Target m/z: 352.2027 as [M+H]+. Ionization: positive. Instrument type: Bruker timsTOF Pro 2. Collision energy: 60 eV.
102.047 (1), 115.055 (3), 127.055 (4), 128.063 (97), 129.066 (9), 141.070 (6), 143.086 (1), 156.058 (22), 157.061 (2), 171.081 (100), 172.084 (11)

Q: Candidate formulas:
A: C18H26FN3O3 (-1.1 ppm), C21H25N3O2 (+2.1 ppm), C18H29N3O2S (-7.5 ppm); 32 CHNOPSFCl formulas within 10 ppm
Q: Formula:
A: C21H25N3O2
Q: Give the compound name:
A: [(6-methoxynaphthalen-2-yl)methyl]({[(2R,3S)-2-(1-methyl-1H-imidazol-2-yl)oxolan-3-yl]methyl})amine
Q: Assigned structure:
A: c1cc(CNCC2CCOC2c2nccn2C)cc2ccc(OC)cc12
